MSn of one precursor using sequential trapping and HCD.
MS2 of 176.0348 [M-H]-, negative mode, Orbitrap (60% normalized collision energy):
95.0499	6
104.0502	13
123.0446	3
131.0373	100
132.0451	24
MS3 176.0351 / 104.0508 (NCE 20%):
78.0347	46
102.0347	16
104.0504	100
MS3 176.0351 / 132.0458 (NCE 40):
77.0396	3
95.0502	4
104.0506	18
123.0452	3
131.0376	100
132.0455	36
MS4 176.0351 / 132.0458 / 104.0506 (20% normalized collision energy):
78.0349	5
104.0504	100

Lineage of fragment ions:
C9H6NO3-, minus C2O3 gives C7H6N-
C9H6NO3-, minus CO2 gives C8H6NO-, minus CO gives C7H6N-
Elemental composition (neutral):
C9H7NO3
Which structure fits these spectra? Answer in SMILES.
c12cc(O)ccc1c(C(=O)O)c[nH]2
